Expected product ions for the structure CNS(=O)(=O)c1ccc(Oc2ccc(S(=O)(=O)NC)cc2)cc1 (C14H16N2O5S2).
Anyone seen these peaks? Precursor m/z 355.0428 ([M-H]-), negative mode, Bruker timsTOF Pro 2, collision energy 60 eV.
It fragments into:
large: 64.970 / 93.035 / 93.997 / 108.022 / 120.046 / 121.053 / 186.022 / 198.056. medium: 63.962 / 76.031 / 92.026 / 139.994 / 155.989 / 171.044 / 261.045. small: 90.049 / 106.041 / 168.058 / 182.061 / 261.053.
Collision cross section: 190.2
